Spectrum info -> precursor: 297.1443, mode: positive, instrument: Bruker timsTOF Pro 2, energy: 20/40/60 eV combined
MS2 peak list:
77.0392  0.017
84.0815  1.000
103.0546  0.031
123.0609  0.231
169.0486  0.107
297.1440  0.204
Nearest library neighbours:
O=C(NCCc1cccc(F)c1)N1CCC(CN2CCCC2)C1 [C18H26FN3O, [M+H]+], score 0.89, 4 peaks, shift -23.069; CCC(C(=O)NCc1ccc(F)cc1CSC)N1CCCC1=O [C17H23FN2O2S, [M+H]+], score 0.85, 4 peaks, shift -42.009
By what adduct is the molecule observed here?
[M+H]+
Formula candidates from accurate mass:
C17H25ClS (+1.6 ppm), C20H18F2 (-2.1 ppm), C15H21FN2OS (+3.9 ppm), C15H16N6O (-5.2 ppm); 31 CHNOPSFCl formulas within 10 ppm
Q: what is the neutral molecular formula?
C15H21FN2OS
Identify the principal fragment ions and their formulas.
169.0486 C9H10FS+, 123.0609 C8H8F+, 84.0815 C5H10N+
Is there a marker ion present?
84.0815 = tetrahydropyridinium (piperidine type)
Structure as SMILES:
CSCc1cc(F)ccc1CNC(=O)C1CCCCN1
Which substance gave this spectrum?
(2S)-N-({4-fluoro-2-[(methylsulfanyl)methyl]phenyl}methyl)piperidine-2-carboxamide
